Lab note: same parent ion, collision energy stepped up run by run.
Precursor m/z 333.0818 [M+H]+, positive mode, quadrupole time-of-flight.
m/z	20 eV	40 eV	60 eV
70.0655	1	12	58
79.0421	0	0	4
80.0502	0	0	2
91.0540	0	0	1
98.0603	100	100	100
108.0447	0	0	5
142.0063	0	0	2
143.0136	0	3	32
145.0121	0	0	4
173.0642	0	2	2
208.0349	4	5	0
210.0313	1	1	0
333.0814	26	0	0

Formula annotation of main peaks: 98.0603 C5H8NO+, 70.0655 C4H8N+
Determine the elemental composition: C14H15ClF2N2O3
Which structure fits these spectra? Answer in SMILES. O=C1CCCC(C(=O)Nc2cccc(Cl)c2OCC(F)F)N1
